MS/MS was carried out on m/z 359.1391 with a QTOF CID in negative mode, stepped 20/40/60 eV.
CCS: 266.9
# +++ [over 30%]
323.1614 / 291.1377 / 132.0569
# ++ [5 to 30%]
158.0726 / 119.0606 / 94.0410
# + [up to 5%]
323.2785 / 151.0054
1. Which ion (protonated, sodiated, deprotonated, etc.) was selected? [M+Cl]-
2. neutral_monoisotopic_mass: 324.1699
3. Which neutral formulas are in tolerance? C17H20N6O (-0.5 ppm), C17H28N2S2 (+0.9 ppm), C16H30ClFOS (+2.2 ppm), C21H24O3 (-8.8 ppm); 34 CHNOPSFCl formulas within 10 ppm
4. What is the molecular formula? C17H20N6O
5. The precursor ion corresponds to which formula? C17H20ClN6O-
6. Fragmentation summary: 323.1614 C17H19N6O-, 158.0726 C9H8N3-, 132.0569 C7H6N3-
7. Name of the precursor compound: 4-({[(2R,4R)-4-methoxy-1-(pyrimidin-4-yl)pyrrolidin-2-yl]methyl}amino)-6-methylpyridine-2-carbonitrile
8. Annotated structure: COC1CC(CNc2cc(C)nc(C#N)c2)N(c2ccncn2)C1
